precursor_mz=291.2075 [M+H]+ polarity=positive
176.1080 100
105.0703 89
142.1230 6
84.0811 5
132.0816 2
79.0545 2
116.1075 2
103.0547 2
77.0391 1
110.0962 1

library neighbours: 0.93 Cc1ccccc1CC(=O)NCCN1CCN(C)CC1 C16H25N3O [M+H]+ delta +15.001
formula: C17H26N2O2
fragments: 176.1080 C11H14NO+; 142.1230 C8H16NO+; 105.0703 C8H9+
smiles: C1CN(CCNC(=O)Cc2ccc(C)cc2)CCC1OC
instrument: Bruker timsTOF Pro 2
collision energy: 40 eV
ccs: 175.0
